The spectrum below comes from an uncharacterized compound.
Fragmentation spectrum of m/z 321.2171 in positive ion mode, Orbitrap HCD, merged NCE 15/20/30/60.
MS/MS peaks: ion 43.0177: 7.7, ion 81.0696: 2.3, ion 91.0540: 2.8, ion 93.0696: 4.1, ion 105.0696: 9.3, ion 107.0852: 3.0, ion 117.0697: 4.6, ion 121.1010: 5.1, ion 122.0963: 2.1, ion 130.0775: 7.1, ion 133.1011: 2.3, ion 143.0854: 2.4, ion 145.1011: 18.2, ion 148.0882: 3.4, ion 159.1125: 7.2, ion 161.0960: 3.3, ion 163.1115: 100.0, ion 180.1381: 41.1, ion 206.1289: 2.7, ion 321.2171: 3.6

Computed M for [M+H]+: 321.2171 - 1.0073 = 320.2098
Even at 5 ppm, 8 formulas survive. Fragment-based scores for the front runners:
C18H28N2O3 -0.5 ppm, 99%
C12H29N6O2P +2.7 ppm, 33%
C11H25FN8O2 +4.3 ppm, 36%
C18H28N2O3 accounts for the largest share of fragment intensity and is selected (-0.5 ppm, RDBE 6).
Key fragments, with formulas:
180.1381 C11H18NO+, loss of C7H11NO2
163.1115 C11H15O+, loss of C7H14N2O2
145.1011 C11H13+, loss of C7H16N2O3
105.0696 C8H9+, loss of C10H20N2O3
43.0177 C2H3O+, loss of C16H26N2O2
Candidate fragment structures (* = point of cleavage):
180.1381 *NC1CC(C)(C)Cc2oc(C)cc21
163.1115 *C1CC(C)(C)Cc2oc(C)cc21
Correct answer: c1(C)cc2c(o1)CC(C)(C)CC2NC(=O)NC1CCC(O)CC1 with formula C18H28N2O3
